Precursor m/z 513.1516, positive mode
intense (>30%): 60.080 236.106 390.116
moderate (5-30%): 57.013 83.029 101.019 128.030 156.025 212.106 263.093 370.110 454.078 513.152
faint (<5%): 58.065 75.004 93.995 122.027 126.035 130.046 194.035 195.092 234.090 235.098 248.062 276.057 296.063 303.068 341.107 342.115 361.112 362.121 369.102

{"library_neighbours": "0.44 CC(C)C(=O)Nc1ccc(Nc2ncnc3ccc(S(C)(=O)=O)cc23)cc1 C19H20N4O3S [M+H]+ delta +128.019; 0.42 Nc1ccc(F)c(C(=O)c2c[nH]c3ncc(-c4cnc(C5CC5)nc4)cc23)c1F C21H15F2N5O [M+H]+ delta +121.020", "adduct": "[M+H]+", "candidate_formulas": "C24H22F2N6O3S (+0.2 ppm), C15H22F6N6O7 (-2.1 ppm), C20H31Cl2FN4O4S (+3.2 ppm); 252 CHNOPSFCl formulas within 5 ppm", "formula": "C24H22F2N6O3S", "smiles": "CCN(C)S(=O)(=O)Nc1ccc(F)c(C(=O)c2c[nH]c3ncc(-c4cnc(C5CC5)nc4)cc23)c1F", "instrument": "Orbitrap ID-X, MSn scans merged into one pseudo-MS2", "collision_energy": "NCE 20/30/40/60 merged"}
